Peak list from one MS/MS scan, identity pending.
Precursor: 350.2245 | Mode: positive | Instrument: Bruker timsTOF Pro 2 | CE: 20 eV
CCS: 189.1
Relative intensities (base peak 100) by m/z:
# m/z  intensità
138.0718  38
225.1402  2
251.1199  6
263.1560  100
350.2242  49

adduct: [M+H]+
formula: C19H28FN3O2
smiles: O=C(NCC(c1ccc(F)cc1)N1CCOCC1)NC1CCCCC1
